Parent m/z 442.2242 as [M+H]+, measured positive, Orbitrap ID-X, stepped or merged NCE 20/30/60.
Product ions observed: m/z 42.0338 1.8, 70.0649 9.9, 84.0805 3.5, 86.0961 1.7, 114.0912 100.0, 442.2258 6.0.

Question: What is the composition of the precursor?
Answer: C26H28N5O2+
Question: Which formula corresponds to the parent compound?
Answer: C26H27N5O2
Question: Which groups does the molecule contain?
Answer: tertiary amine, benzene ring, pyridine, morpholine, pyrazole
Question: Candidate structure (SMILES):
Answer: c1ccc(-c2nn3c(c2-c2ccnc4cc(OCCN5CCOCC5)ccc24)CCC3)nc1
